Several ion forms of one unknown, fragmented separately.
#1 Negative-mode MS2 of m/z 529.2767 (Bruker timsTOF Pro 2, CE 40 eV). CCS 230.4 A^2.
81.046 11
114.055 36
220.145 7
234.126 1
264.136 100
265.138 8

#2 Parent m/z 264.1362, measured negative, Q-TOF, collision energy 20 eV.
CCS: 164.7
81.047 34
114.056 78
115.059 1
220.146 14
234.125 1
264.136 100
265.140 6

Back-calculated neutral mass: 265.1420 from 529.2767 as [2M-H]-; 265.1435 from 264.1362 as [M-H]-.
formula: C13H19N3O3
fragments: from the [2M-H]- precursor, 264.136 C13H18N3O3-; 220.145 C12H18N3O-; 114.055 C5H8NO2-; 81.046 C4H5N2-
smiles: Cc1nccn1CCCC(=O)N1CCC(C(=O)O)C1
name: 1-[4-(2-methyl-1H-imidazol-1-yl)butanoyl]pyrrolidine-3-carboxylic acid
